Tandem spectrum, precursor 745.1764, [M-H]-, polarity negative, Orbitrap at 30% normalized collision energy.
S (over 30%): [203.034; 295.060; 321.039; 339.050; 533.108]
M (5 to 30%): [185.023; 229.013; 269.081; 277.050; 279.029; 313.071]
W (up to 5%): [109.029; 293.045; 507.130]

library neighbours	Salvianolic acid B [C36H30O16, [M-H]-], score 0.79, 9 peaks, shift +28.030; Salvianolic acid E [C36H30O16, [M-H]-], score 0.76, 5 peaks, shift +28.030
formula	C38H34O16
fragments	533.108 C28H21O11-, 339.050 C18H11O7-, 321.039 C18H9O6-
np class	Shikimates and Phenylpropanoids; Lignans
smiles	COC(=O)C(Cc1ccc(O)c(O)c1)OC(=O)C=Cc1ccc(O)c2c1C(C(=O)OC(Cc1ccc(O)c(O)c1)C(=O)OC)C(c1ccc(O)c(O)c1)O2
name	Dimethyl lithospermate B
